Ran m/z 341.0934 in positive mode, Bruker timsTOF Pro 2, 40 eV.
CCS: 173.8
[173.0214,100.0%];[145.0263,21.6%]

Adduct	[M+H]+
Formula	C16H15F3N2OS
Fragments	173.0214 C8H4F3O+, 145.0263 C7H4F3+
Smiles	O=C(c1cccc(C(F)(F)F)c1)N1CCC(c2nccs2)CC1
Name	4-(1,3-thiazol-2-yl)-1-[3-(trifluoromethyl)benzoyl]piperidine
